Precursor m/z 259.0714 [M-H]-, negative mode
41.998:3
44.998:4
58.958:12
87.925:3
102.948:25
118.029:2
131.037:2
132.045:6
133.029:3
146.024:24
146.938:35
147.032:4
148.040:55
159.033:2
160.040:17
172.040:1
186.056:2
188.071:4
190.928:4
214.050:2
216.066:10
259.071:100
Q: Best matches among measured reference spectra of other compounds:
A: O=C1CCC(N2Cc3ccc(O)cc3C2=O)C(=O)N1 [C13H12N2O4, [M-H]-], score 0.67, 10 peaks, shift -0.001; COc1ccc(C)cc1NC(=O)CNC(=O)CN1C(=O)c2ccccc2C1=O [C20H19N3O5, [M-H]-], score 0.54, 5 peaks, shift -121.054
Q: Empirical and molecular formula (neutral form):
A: C13H12N2O4
Q: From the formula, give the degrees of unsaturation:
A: 9
Q: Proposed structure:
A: O=C1CCC(N2Cc3cc(O)ccc3C2=O)C(=O)N1
Q: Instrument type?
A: Orbitrap ID-X
Q: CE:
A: NCE 20/45/60 merged
